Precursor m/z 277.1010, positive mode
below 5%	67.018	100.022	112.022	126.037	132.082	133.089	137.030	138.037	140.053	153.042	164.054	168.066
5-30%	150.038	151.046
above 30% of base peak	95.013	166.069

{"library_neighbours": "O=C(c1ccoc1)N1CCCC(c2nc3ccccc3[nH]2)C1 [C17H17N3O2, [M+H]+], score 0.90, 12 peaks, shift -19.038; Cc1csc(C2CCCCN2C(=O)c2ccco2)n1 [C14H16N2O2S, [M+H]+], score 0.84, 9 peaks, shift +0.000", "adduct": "[M+H]+", "formula": "C14H16N2O2S", "precursor_ion": "C14H17N2O2S+", "fragments": "166.069 C9H12NS+, 151.046 C8H9NS+, 150.038 C8H8NS+, 137.030 C7H7NS+, 95.013 C5H3O2+", "groups": "amide; piperidine; furan; thiazole", "smiles": "Cc1csc(C2CCCN(C(=O)c3ccoc3)C2)n1", "instrument": "Bruker timsTOF Pro 2", "collision_energy": "40 eV", "ccs": "156.7"}
